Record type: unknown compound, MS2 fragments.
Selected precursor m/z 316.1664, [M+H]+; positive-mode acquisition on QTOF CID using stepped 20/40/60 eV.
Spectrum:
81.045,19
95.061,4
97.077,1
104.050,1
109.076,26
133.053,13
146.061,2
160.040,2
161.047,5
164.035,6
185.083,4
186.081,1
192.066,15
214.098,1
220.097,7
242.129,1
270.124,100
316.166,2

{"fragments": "270.124 C15H16N3O2+, 109.076 C6H9N2+, 81.045 C4H5N2+", "neutral_losses": "C2H6O (ethanol) to 270.124", "formula": "C17H21N3O3", "groups": "ester, aniline nitrogen, benzene ring, pyrazole", "smiles": "CCOC(=O)c1ccc2c(c1)N(Cc1ccnn1CC)CCO2"}
